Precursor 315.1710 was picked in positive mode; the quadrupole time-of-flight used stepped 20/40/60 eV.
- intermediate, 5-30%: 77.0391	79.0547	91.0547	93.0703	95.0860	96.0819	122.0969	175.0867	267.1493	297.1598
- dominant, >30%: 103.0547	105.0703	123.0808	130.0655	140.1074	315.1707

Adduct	[M+H]+
Neutral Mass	314.1630
Diagnostic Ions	77.0391 = phenyl
Formula	C18H22N2O3
Smiles	N#CCc1ccccc1CC(=O)NC1CC(O)C12CCOCC2
Name	2-[2-(cyanomethyl)phenyl]-N-[(1R,3R)-3-hydroxy-7-oxaspiro[3.5]nonan-1-yl]acetamide
